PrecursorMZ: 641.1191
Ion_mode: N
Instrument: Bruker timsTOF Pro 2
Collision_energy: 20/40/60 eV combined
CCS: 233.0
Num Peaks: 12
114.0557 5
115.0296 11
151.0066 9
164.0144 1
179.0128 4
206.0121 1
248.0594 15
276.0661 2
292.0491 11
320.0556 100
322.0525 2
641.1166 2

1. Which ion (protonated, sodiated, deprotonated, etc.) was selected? [2M-H]-
2. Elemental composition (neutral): C13H12ClN5O3
3. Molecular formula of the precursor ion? C26H23Cl2N10O6-
4. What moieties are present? carboxylic acid, amide, benzene ring, pyrrolidine, aryl chloride
5. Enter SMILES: O=C(O)C1CCN(C(=O)c2ccc(-n3cnnn3)cc2Cl)C1
